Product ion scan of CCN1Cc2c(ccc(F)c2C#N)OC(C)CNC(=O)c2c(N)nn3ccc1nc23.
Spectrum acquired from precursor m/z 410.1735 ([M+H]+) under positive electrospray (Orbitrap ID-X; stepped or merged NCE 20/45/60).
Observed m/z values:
204.0883:100 410.1739:44[C20H21FN7O2+] 222.0991:26 353.1157:12[C17H14FN6O2+] 84.0555:12 112.0869:11 206.1039:8 149.0823:7 371.1263:7 176.0934:5 176.0566:4 177.1012:4
